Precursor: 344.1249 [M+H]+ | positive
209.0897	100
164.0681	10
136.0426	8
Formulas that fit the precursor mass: C10H23ClN5O4P (0.0 ppm), C18H21N3S2 (-0.2 ppm), C12H20F3N3O3S (-0.4 ppm), C15H22FN3OS2 (-3.5 ppm), C14H21ClF3NO3 (+4.1 ppm); 31 CHNOPSFCl formulas within 5 ppm. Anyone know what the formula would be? C12H20F3N3O3S. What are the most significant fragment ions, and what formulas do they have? 209.0897 C8H12F3N2O+, 164.0681 C7H9F3N+, 136.0426 C4H10NO2S+. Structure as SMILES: O=C(NCC1CCN(CC(F)(F)F)C1)N1CCS(=O)(=O)CC1. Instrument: Orbitrap ID-X. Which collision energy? NCE 30%.
